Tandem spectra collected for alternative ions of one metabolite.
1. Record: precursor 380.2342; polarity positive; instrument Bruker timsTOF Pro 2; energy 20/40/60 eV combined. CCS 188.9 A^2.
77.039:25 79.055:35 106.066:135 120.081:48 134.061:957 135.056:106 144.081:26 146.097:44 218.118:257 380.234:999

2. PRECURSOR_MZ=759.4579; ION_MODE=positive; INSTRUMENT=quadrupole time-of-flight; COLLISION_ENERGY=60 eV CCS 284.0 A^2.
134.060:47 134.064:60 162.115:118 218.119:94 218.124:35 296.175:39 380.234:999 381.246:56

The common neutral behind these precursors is 379.2269 from 380.2342 as [M+H]+; 379.2253 from 759.4579 as [2M+H]+.
FORMULA	C23H29N3O2
FRAGMENTS	from the [M+H]+ precursor, 218.118 C13H16NO2+, 146.097 C10H12N+, 134.061 C8H8NO+, 120.081 C8H10N+, 106.066 C7H8N+
SMILES	Cc1cc(C(=O)N2CCC(c3ccncc3)CC2)ccc1NC(=O)CC(C)C
